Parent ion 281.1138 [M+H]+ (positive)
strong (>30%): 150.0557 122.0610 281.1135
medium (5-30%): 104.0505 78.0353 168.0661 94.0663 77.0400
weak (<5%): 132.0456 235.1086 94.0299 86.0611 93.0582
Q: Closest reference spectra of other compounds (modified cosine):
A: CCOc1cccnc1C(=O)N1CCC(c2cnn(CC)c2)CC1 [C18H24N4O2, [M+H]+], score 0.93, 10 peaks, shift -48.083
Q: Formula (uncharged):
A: C13H16N2O5
Q: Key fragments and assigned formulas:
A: 150.0557 C8H8NO2+; 122.0610 C7H8NO+; 104.0505 C7H6N+
Q: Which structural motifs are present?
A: carboxylic acid; amide; pyridine; morpholine
Q: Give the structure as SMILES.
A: c1ccc(OCC)c(C(=O)N2CCOC(C(=O)O)C2)n1
Q: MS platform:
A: Bruker timsTOF Pro 2
Q: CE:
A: stepped 20/40/60 eV
Q: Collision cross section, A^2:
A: 158.3
